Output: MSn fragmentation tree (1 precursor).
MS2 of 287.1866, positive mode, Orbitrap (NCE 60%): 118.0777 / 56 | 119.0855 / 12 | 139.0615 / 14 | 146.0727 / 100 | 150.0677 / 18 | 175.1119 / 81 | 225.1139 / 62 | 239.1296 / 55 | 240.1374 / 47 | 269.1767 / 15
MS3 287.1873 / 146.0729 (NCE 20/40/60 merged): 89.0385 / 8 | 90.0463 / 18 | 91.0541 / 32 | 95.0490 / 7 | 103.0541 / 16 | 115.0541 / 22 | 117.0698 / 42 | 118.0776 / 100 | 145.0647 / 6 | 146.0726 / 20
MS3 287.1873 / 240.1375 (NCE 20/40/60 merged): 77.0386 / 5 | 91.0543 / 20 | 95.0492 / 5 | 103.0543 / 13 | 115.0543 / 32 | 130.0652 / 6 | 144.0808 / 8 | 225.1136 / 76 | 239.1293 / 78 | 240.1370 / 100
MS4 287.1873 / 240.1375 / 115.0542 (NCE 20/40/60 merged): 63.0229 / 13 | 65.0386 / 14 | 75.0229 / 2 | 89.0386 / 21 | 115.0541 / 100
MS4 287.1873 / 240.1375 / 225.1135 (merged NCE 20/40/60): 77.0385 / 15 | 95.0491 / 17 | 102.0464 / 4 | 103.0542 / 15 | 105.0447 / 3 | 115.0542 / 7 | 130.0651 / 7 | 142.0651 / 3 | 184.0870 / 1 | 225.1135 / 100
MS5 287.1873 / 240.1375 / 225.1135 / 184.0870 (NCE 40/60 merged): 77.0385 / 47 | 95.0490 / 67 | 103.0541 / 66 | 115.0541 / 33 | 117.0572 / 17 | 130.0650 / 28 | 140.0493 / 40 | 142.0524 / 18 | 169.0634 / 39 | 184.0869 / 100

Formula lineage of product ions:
C16H23N4O+, minus C6H13N4 gives C10H10O+
Determine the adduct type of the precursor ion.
[M+H]+
What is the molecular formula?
C16H22N4O
Structure, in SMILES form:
CCC(C)(C)c1ccc(C(=O)Nc2nc(C)n(C)n2)cc1
Assigned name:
N-(1,5-dimethyl-1H-1,2,4-triazol-3-yl)-4-(2-methylbutan-2-yl)benzamide
